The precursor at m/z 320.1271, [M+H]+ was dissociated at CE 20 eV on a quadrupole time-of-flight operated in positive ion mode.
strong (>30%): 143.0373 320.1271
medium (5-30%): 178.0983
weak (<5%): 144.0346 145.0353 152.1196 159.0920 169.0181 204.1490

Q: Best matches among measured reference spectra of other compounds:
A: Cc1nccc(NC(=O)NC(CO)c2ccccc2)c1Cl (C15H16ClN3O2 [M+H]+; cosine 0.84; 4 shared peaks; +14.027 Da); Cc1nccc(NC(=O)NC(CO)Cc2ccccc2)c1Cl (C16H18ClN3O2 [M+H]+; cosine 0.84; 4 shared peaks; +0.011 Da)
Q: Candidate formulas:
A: C15H18ClN5O (-0.5 ppm), C9H19F2N3O7 (+2.2 ppm), C12H19ClFN5O2 (-4.1 ppm), C12H21F4NO2S (-9.7 ppm); 49 CHNOPSFCl formulas within 10 ppm
Q: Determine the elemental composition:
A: C15H18ClN5O
Q: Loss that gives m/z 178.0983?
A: C6H7ClN2
Q: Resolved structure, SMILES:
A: c1cnc(C)c(Cl)c1NC(=O)NCc1ccnc(NCC)c1
